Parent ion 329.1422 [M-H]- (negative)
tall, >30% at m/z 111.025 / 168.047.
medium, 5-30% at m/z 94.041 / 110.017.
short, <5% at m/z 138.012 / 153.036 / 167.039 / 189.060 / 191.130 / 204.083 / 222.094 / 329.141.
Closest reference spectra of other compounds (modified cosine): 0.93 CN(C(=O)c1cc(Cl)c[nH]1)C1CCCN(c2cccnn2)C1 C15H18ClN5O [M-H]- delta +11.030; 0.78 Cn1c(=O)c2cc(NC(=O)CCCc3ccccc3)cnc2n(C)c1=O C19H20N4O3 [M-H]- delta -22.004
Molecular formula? C17H19FN4O2
Which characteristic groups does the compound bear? amide; phenol; benzene ring; piperidine; aryl fluoride
Proposed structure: CN(C(=O)c1cc(F)ccc1O)C1CCCN(c2cccnn2)C1
MS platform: Bruker timsTOF Pro 2
CE: 40 eV
Collision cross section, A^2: 175.1
